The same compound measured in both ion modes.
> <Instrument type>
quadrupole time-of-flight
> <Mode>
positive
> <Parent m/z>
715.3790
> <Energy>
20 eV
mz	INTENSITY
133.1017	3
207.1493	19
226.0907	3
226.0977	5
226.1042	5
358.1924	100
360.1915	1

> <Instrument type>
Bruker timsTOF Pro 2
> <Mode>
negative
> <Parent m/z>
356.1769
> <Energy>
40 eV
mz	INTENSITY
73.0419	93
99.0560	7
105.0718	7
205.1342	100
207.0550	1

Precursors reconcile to 357.1859 from 715.3790 as [2M+H]+; 357.1842 from 356.1769 as [M-H]-.
- So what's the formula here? C20H24FN3O2
- Which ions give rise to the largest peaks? from the [2M+H]+ precursor, 358.1924 C20H25FN3O2+, 226.0977 C13H12N3O+, 207.1493 C12H19N2O+
- SMILES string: Cc1ccc(C)c(C(C)NC(=O)CNC(=O)NCc2ccc(F)cc2)c1
